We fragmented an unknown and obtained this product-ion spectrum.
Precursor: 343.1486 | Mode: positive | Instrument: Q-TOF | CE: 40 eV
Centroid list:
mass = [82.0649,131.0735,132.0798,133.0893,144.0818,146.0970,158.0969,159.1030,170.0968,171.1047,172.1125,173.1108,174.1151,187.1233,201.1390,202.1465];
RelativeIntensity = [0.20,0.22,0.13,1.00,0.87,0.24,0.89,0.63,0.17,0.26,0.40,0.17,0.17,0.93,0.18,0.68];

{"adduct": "[M+H]+", "formula": "C19H22N2O2S", "smiles": "Cc1ccc2c(c1)C1CN(C)CCC1N2S(=O)(=O)c1ccccc1"}
